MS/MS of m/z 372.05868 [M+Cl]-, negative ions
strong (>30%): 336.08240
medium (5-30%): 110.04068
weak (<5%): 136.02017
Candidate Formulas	C15H16FN3O3S (-1.1 ppm), C15H13F6NO (-2.5 ppm), C17H20ClNO2S (-3.1 ppm), C7H15ClF3N7O3 (+4.7 ppm); 41 CHNOPSFCl formulas within 5 ppm
Formula	C15H16FN3O3S
Rdbe	9
Groups	amide, sulfonamide, benzene ring, pyridine, aryl fluoride
Smiles	CN(C)S(=O)(=O)c1cccc(NC(=O)Cc2ccc(F)cn2)c1
Instrument	Orbitrap ID-X
Collision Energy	NCE 20
